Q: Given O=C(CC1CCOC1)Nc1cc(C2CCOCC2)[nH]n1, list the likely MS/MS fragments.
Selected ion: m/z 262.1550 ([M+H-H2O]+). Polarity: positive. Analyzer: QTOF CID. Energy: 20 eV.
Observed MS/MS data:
**BIG PEAKS [over 30%]** 84.081 / 109.076 / 234.161
**MID-SIZE PEAKS [5 to 30%]** 151.087 / 262.155
Collision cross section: 154.1
